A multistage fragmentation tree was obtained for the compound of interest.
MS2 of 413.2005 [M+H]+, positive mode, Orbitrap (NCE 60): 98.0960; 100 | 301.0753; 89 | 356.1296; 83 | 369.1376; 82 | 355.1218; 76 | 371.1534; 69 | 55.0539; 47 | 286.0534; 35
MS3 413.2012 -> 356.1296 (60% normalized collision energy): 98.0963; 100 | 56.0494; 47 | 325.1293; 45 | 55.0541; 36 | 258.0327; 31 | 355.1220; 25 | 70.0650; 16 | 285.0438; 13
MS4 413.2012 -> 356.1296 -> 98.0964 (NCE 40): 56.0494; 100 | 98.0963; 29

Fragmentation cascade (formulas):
C22H29N4O2S+ -(C4H9)-> C18H20N4O2S+ -(C12H8N3O2S)-> C6H12N+
Formula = C22H28N4O2S
Smiles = CCCOc1ccc(-c2nc(SC)nc(N3CCC(C)CC3)c2C#N)cc1OC
